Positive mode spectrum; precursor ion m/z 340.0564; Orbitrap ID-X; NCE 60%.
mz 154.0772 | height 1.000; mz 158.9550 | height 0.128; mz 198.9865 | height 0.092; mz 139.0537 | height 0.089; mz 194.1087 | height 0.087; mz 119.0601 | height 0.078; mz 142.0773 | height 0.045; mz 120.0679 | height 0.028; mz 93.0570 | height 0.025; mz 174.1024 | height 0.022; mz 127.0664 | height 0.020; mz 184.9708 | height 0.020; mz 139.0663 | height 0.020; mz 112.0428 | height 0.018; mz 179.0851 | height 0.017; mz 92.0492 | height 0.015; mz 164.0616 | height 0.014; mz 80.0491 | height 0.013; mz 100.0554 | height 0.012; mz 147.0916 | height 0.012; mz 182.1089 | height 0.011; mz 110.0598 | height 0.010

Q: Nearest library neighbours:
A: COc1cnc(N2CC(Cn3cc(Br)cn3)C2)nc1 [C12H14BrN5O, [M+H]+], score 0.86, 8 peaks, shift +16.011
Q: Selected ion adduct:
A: [M+H]+
Q: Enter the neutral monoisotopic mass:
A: 339.0495
Q: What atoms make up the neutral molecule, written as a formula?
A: C13H15BrFN5
Q: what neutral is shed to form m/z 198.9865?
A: C6H8FN3
Q: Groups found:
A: pyrazole; pyrimidine; aryl fluoride; aryl bromide
Q: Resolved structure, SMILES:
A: CCc1ncnc(N2CC(Cn3cc(Br)cn3)C2)c1F
